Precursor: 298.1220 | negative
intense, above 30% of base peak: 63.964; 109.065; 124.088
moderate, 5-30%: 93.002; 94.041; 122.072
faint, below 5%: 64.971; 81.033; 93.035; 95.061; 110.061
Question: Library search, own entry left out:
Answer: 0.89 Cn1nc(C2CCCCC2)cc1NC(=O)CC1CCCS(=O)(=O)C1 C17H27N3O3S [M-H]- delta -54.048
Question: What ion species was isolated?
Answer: [M-H]-
Question: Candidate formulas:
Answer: C11H23F2N3S2 (-2.9 ppm), C13H21N3O3S (-3.6 ppm), C10H22FN3O4S (-7.5 ppm); 30 CHNOPSFCl formulas within 10 ppm
Question: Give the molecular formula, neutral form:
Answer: C13H21N3O3S
Question: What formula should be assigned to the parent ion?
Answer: C13H20N3O3S-
Question: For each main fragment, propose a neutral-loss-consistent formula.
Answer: 124.088 C6H10N3-, 109.065 C7H9O-, 63.964 O2S-
Question: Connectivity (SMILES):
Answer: CCc1cc(NC(=O)CC2CCCS(=O)(=O)C2)n(C)n1
Question: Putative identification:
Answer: 2-(1,1-dioxo-1lambda6-thian-3-yl)-N-(3-ethyl-1-methyl-1H-pyrazol-5-yl)acetamide
Question: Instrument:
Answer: Bruker timsTOF Pro 2
Question: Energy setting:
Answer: 60 eV
Question: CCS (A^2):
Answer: 175.6
